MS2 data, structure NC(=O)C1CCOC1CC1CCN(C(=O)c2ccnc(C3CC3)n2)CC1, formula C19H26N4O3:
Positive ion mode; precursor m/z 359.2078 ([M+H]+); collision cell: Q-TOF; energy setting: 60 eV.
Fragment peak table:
- Big peaks (over 30%): 119.061
- Mid-size peaks (5 to 30%): 77.039 91.055 92.050 105.070 121.076
- Small peaks (up to 5%): 79.055 82.066 93.070 118.053 176.082
CCS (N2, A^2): 180.3
